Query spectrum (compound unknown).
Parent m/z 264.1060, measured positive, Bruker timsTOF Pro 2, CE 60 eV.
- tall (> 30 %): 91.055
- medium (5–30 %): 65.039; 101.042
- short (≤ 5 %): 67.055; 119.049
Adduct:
[M+H]+
Neutral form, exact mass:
263.0980
Formula, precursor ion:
C14H18NO2S+
Which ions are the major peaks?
119.049 C8H7O+; 101.042 C5H9S+; 91.055 C7H7+; 65.039 C5H5+
Propose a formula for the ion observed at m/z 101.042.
C5H9S+
Interpret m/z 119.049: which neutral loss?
C6H11NOS
Characteristic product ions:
91.055 = benzyl/tropylium
Q: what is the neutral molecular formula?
C14H17NO2S
Determine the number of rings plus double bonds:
7
List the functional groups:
amide, thioether, benzene ring
Output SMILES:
O=C(NCC1CCSC1)C1Cc2ccccc2O1
